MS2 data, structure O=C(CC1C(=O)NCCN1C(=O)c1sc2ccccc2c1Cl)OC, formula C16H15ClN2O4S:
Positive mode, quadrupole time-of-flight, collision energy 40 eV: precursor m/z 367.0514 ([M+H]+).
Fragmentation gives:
above 30% of base peak at m/z 194.9671.
5-30% at m/z 166.9718, 238.0091.
Collision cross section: 181.1
